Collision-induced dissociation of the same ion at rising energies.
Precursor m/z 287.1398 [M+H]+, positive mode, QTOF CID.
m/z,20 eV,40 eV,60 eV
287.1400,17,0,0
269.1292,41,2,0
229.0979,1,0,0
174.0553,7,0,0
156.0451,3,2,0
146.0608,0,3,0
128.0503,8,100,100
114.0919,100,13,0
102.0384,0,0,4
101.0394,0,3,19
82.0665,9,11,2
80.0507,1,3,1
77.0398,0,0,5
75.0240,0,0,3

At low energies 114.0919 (C6H12NO+) dominates the spectrum; 128.0503 (C9H6N+) does so at high energies.
Q: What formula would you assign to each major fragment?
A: 269.1292 C16H17N2O2+; 128.0503 C9H6N+; 114.0919 C6H12NO+; 82.0665 C5H8N+
Q: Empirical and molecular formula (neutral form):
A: C16H18N2O3
Q: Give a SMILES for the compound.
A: COC1CC(CO)N(C(=O)c2nccc3ccccc23)C1
Q: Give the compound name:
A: [(2S,4R)-1-(isoquinoline-1-carbonyl)-4-methoxypyrrolidin-2-yl]methanol
